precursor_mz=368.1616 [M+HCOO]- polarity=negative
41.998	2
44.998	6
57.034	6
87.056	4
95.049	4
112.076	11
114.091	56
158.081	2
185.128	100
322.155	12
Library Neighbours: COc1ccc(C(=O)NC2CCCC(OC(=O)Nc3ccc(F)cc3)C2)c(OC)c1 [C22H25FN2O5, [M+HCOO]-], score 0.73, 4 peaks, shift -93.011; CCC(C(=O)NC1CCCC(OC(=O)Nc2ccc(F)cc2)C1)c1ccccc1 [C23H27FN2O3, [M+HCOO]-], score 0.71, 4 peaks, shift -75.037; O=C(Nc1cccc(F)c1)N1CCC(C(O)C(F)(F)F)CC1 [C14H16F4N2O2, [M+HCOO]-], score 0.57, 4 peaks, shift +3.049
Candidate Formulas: C12H21N9S (-2.1 ppm), C14H24F3N3S (-2.8 ppm), C16H22FN3O3 (-3.5 ppm); 14 CHNOPSFCl formulas within 5 ppm
Formula: C16H22FN3O3
Precursor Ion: C17H23FN3O5-
Fragments: 322.155 C16H21FN3O3-, 185.128 C9H17N2O2-, 114.091 C6H12NO-
Smiles: CCNC(=O)NC1CCCC(OC(=O)Nc2ccc(F)cc2)C1
Instrument: Orbitrap ID-X
Collision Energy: merged NCE 15/20/60
